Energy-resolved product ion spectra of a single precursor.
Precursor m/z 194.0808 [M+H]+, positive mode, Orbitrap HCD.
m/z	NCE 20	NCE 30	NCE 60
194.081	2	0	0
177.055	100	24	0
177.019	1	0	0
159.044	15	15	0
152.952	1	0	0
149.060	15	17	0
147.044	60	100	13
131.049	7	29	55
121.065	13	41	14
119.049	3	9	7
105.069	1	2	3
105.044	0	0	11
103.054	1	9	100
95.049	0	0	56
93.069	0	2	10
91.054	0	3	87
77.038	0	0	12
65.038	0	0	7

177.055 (C10H9O3+) dominates at low energy and 103.054 (C8H7+) at high energy.
FRAGMENTS	177.055 C10H9O3+; 159.044 C10H7O2+; 149.060 C9H9O2+; 147.044 C9H7O2+; 131.049 C9H7O+; 121.065 C8H9O+; 103.054 C8H7+; 95.049 C6H7O+
FORMULA	C10H11NO3
CLASS	Organic acids and derivatives / Carboxylic acids and derivatives
SMILES	NC1(C(=O)O)CCOc2ccccc21
